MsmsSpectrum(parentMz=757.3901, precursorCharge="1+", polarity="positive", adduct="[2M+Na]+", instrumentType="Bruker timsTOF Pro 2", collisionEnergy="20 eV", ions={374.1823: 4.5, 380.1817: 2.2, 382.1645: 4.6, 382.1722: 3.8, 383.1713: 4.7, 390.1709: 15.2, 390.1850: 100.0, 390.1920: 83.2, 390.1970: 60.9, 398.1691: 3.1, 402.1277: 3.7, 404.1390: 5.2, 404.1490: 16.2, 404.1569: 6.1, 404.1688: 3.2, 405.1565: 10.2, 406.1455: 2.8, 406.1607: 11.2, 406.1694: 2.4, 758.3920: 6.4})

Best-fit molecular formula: C20H25N5O2. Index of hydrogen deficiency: 11.
